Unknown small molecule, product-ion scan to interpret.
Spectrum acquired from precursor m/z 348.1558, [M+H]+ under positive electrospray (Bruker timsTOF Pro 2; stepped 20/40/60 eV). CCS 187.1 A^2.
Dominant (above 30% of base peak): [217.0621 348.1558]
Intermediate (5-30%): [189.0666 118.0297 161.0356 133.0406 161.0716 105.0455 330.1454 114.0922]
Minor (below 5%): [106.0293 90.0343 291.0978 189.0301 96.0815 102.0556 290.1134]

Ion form [M+H]+; neutral M computed as 348.1558 - 1.0073 = 347.1485.
61 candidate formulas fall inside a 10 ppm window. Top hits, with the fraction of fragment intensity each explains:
C17H21N3O5 +1.2 ppm, 100%
C15H23F2N3O2S +1.8 ppm, 81%
C13H25F3NO4P +3.4 ppm, 83%
C10H18FN9O4 +5.6 ppm, 81%
C15H18FN7O2 -6.0 ppm, 96%
The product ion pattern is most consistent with C17H21N3O5 (mass error +1.2 ppm, RDBE 9).
MS2 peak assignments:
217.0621 C11H9N2O3+, loss of C6H13NO2
189.0666 C10H9N2O2+, loss of C7H13NO3
161.0716 C9H9N2O+, loss of C8H13NO4
161.0356 C8H5N2O2+, loss of C9H17NO3
133.0406 C7H5N2O+, loss of C10H17NO4
Annotated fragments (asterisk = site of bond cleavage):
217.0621 *C(=O)c1ccc2c(=O)n(CC)c(=O)[nH]c2c1
189.0666 *c1ccc2c(=O)n(CC)c(=O)[nH]c2c1
161.0356 *c1ccc2c(=O)n(*)c(=O)[nH]c2c1
We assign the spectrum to 3-ethyl-7-[2-(hydroxymethyl)-6-methylmorpholine-4-carbonyl]-1,2,3,4-tetrahydroquinazoline-2,4-dione, formula C17H21N3O5, SMILES CCn1c(=O)[nH]c2cc(C(=O)N3CC(C)OC(CO)C3)ccc2c1=O.
